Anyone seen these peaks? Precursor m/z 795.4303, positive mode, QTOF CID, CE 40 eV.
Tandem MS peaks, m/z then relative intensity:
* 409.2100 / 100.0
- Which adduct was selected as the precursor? [2M+Na]+
- Neutral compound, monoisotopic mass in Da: 386.2206
- What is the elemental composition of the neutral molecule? C22H30N2O4
- Precursor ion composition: C44H60N4NaO8+
- Fragment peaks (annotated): 409.2100 C22H30N2NaO4+
